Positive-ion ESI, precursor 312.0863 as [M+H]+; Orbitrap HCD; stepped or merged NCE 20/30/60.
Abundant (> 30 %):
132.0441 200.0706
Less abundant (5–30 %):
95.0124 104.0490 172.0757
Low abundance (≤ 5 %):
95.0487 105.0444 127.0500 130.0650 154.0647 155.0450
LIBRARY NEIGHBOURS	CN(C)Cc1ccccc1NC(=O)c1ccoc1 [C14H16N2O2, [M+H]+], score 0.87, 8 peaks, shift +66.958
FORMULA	C17H13NO5
FRAGMENTS	200.0706 C12H10NO2+, 132.0441 C8H6NO+, 95.0124 C5H3O2+
SMILES	O=C(Nc1ccccc1COC(=O)c1ccco1)c1ccco1
